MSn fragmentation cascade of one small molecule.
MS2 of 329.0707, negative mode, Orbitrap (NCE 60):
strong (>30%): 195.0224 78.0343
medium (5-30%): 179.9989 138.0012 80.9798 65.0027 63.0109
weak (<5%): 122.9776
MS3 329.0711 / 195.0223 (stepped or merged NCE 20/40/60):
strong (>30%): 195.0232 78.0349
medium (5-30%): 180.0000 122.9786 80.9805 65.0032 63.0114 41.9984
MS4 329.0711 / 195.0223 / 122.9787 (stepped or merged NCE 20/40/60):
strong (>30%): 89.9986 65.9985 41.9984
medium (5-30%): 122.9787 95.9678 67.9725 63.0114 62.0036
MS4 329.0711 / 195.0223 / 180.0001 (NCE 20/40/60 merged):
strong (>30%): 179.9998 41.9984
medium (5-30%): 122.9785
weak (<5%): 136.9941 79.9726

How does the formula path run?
C15H13N4O3S-, minus C7H6N2O gives C8H7N2O2S-, minus CH3 gives C7H4N2O2S-
Q: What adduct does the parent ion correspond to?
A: [M-H]-
Q: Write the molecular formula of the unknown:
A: C15H14N4O3S
Q: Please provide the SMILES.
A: Cn1c(=O)c2cc(C(=O)NCc3cccnc3)sc2n(C)c1=O
